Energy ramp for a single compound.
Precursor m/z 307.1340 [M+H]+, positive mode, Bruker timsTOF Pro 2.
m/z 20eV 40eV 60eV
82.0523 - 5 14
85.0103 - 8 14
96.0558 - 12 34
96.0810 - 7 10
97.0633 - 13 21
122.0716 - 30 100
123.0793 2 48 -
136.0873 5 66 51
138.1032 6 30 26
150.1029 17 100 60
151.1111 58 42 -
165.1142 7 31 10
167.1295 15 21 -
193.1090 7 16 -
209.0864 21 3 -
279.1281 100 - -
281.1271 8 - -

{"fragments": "193.1090 C9H13N4O+; 167.1295 C8H15N4+; 165.1142 C8H13N4+; 150.1029 C8H12N3+; 138.1032 C7H12N3+; 136.0873 C7H10N3+; 122.0716 C6H8N3+; 96.0558 C4H6N3+", "formula": "C13H18N6OS", "smiles": "CCc1nnsc1C(=O)NCc1nnc2n1CCCCC2"}
